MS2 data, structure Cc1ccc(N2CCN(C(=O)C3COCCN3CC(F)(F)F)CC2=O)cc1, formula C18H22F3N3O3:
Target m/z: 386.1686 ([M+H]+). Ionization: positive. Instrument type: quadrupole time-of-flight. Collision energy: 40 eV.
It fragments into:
Abundant (>30%): 168.064 [C6H9F3NO+]
Less abundant (5-30%): 140.069 [C5H9F3N+]
Low abundance (<5%): 112.037 [C3H5F3N+] 138.053 [C5H7F3N+] 191.119
CCS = 184.7
